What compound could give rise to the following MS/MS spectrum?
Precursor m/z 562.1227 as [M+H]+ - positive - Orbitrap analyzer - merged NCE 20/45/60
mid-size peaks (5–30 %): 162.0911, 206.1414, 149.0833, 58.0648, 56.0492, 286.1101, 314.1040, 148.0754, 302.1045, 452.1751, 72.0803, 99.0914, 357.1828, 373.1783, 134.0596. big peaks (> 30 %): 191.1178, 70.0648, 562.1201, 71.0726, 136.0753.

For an [M+H]+ ion, the uncharged species has mass 562.1227 - 1.0073 = 561.1154 Da.
Elemental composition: C23H28BrN7O3S, -0.6 ppm, RDBE 13.
Interpreting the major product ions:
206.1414 C12H18N2O+, loss of C11H11BrN5O2S
191.1178 C11H15N2O+, loss of C12H14BrN5O2S
162.0911 C10H12NO+, loss of C13H17BrN6O2S
149.0833 C9H11NO+, loss of C14H18BrN6O2S
136.0753 C8H10NO+, loss of C15H19BrN6O2S
71.0726 C4H9N+, loss of C19H20BrN6O3S
70.0648 C4H8N+, loss of C19H21BrN6O3S
58.0648 C3H8N+, loss of C20H21BrN6O3S
56.0492 C3H6N+, loss of C20H23BrN6O3S
Explained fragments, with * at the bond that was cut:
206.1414 *c1ccc(N2CCN(C)CC2)cc1OC
Compound: ALK inhibitor 1. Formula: C23H28BrN7O3S. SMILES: CNS(=O)(=O)c1ccccc1Nc1nc(Nc2ccc(N3CCN(C)CC3)cc2OC)ncc1Br.
Isomeric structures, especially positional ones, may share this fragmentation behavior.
